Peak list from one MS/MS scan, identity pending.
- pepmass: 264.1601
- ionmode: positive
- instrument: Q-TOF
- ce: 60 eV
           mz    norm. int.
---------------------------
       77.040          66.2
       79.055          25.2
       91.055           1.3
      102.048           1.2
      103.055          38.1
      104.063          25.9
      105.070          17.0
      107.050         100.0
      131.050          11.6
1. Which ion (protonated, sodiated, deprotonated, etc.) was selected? [M+H]+
2. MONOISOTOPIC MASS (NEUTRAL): 263.1521
3. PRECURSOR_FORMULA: C15H22NO3+
4. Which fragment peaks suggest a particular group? 77.040 = phenyl
5. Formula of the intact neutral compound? C15H21NO3
6. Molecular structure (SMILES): CC(C)(C)CC(=O)NCc1ccc(CC(=O)O)cc1
